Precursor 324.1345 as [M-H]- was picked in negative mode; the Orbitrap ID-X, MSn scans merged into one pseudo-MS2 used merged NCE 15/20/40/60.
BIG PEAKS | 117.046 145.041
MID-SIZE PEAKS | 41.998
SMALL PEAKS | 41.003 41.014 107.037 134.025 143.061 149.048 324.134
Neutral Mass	325.1426
Formula	C18H19N3O3
Precursor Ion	C18H18N3O3-
Fragments	149.048 C8H7NO2-, 145.041 C8H5N2O-, 134.025 C7H4NO2-, 117.046 C7H5N2-, 107.037 C6H5NO-, 41.998 CNO-, 41.014 CHN2-
Rdbe	11
Smiles	CCOc1ccc(NC(=O)CC2Nc3ccccc3NC2=O)cc1
